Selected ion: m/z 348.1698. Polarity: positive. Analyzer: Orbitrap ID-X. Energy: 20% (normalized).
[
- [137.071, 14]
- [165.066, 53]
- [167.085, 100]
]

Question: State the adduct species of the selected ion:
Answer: [M+H]+
Question: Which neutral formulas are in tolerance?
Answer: C18H25ClF3N (-0.7 ppm), C16H21F4N3O (+1.3 ppm), C21H21N3O2 (-2.5 ppm); 24 CHNOPSFCl formulas within 5 ppm
Question: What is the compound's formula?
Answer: C21H21N3O2
Question: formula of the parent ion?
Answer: C21H22N3O2+
Question: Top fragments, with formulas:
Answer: 167.085 C13H11+, 165.066 C8H9N2O2+, 137.071 C7H9N2O+
Question: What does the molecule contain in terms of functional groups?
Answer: amide; benzene ring
Question: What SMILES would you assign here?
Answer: Cc1ccc(=O)n(C(C)C(=O)NC(c2ccccc2)c2ccccc2)n1
